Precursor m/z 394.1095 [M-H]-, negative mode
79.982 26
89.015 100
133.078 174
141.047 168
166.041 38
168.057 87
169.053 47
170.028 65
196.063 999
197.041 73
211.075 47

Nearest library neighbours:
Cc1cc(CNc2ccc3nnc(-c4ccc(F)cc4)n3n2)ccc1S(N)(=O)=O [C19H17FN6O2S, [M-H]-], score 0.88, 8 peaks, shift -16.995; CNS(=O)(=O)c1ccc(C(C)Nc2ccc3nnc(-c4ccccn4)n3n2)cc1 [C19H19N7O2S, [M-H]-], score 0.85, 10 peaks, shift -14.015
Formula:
C18H17N7O2S
Can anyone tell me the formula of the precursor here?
C18H16N7O2S-
Fragmentation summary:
211.075 C10H7N6-; 196.063 C10H6N5-; 170.028 C7H8NO2S-
What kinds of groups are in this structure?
sulfonamide, benzene ring, pyridine
Suggested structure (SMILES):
Cc1cc(CNc2ccc3nnc(-c4ccccn4)n3n2)ccc1S(N)(=O)=O
Instrument:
Bruker timsTOF Pro 2
CE:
40 eV
CCS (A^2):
189.4
